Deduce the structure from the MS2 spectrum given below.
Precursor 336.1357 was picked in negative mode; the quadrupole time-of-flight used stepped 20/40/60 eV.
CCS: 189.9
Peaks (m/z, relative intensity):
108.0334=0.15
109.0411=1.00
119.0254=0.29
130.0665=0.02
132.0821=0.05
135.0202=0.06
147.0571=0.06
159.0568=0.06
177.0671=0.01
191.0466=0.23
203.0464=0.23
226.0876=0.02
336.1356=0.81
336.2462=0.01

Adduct [M-H]- -> M = 336.1357 + 1.0073 = 337.1430 Da
50 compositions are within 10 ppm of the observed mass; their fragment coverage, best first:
C19H19N3O3 +1.0 ppm, 100%
C16H20FN3O4 -2.4 ppm, 100%
C14H20ClN7O +3.5 ppm, 100%
Equal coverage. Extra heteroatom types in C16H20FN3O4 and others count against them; C19H19N3O3 stands (+1.0 ppm, RDBE 12).
Taking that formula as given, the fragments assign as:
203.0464 C10H7N2O3-, loss of C9H11N
191.0466 C9H7N2O3-, loss of C10H11N
159.0568 C9H7N2O-, loss of C10H11NO2
135.0202 C6H3N2O2-, loss of C13H15NO
119.0254 C6H3N2O-, loss of C13H15NO2
109.0411 C5H5N2O-, loss of C14H13NO2
108.0334 C5H4N2O-, loss of C14H14NO2
In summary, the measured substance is O=C(Nc1cnccc1O)C1CC(=O)N(c2ccc3c(c2)CCC3)C1, of composition C19H19N3O3.
